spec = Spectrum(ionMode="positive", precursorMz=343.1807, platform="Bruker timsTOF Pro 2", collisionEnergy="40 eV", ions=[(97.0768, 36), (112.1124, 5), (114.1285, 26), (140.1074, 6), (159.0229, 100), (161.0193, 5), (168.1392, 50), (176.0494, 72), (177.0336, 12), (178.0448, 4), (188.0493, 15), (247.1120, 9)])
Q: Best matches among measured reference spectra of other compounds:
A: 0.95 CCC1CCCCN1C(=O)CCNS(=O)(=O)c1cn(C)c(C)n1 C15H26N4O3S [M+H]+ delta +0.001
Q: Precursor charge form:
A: [M+H]+
Q: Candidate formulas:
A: C15H26N4O3S (+2.5 ppm), C13H28F2N4S2 (+3.2 ppm), C10H27ClN8OS (+5.0 ppm), C9H27N8O2PS (+5.5 ppm), C17H27ClN2O3 (+7.0 ppm); 44 CHNOPSFCl formulas within 10 ppm
Q: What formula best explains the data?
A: C15H26N4O3S
Q: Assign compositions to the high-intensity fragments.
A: 247.1120 C10H19N2O3S+; 168.1392 C10H18NO+; 140.1074 C8H14NO+; 114.1285 C7H16N+; 112.1124 C7H14N+; 97.0768 C5H9N2+
Q: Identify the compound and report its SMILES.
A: Cc1nc(S(=O)(=O)NCCC(=O)N2CCCCCCC2)cn1C
